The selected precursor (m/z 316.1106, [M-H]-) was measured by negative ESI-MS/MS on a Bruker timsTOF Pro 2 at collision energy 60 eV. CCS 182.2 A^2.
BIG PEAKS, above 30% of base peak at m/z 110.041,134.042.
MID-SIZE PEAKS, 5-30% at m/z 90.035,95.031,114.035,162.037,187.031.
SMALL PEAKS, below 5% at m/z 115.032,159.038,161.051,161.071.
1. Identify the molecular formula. C16H16FN3O3
2. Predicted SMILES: O=C(NC(CC1CC1)C(=O)O)c1cnn(-c2ccc(F)cc2)c1
